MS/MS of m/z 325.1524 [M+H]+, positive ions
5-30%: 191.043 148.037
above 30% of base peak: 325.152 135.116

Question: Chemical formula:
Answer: C17H19F3N2O
Question: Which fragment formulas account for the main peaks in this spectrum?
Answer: 191.043 C7H6F3N2O+; 148.037 C6H5F3N+; 135.116 C10H15+
Question: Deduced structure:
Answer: O=C(Nc1ccc(F)c(F)c1F)NC12CC3CC(CC(C3)C1)C2
Question: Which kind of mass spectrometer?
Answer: Orbitrap ID-X
Question: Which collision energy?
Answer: 20% (normalized)
